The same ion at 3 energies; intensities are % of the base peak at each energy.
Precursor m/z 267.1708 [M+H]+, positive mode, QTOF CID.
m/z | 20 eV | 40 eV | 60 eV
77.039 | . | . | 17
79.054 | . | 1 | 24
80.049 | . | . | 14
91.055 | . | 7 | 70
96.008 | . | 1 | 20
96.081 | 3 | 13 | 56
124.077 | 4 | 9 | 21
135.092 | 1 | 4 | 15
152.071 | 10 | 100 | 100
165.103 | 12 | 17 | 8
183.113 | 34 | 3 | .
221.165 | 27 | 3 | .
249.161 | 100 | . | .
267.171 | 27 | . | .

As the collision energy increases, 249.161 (C14H21N2O2+) gives way to 152.071 (C8H10NO2+) as the dominant ion.
fragments: 249.161 C14H21N2O2+, 221.165 C13H21N2O+, 183.113 C9H15N2O2+, 165.103 C9H13N2O+, 152.071 C8H10NO2+, 135.092 C8H11N2+, 124.077 C7H10NO+, 96.081 C6H10N+
formula: C14H22N2O3
smiles: CN(C(=O)c1cc(C(C)(C)C)on1)C1CCCC1O
